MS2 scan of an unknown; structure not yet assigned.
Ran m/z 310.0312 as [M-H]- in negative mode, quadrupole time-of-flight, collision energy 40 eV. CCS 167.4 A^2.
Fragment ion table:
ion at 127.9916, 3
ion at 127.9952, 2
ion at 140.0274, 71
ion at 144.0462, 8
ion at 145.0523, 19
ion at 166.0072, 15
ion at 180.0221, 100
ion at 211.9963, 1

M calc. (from [M-H]-): 310.0312 + 1.0073 = 311.0385 Da
Mass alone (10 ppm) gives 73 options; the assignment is C14H14ClNO3S, error +0.6 ppm, RDBE 8.
My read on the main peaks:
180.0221 C9H7ClNO-, loss of C5H6O2S
166.0072 C8H5ClNO-, loss of C6H8O2S
145.0523 C9H7NO-, loss of C5H6ClO2S
144.0462 C9H6NO-, loss of C5H7ClO2S
140.0274 C7H7ClN-, loss of C7H6O3S
Pieces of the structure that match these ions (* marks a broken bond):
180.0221 *CC(=O)Nc1ccc(Cl)cc1C
166.0072 *C(=O)Nc1ccc(Cl)cc1C
145.0523 *CC(=O)Nc1ccc(*)cc1C
144.0462 *CC(=O)Nc1ccc(*)cc1C
Formula C14H14ClNO3S - structure Cc1cc(Cl)ccc1NC(=O)CS(=O)c1ccoc1C.
The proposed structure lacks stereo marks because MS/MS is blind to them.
